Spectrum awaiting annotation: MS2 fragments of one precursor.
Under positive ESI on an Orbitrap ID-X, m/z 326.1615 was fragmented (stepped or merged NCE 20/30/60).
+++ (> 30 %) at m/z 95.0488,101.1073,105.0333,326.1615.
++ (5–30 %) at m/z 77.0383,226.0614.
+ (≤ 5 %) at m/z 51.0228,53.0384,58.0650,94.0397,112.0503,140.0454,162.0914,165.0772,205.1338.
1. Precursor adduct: [M+H]+
2. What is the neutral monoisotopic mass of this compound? 325.1539
3. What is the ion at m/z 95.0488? C6H7O+
4. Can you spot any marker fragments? 105.0333 = benzoyl; 77.0383 = phenyl
5. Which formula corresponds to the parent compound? C17H19N5O2
6. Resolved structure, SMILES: C1CCN(C(=O)c2ccccc2)CCN1C(=O)c1nccnc1N
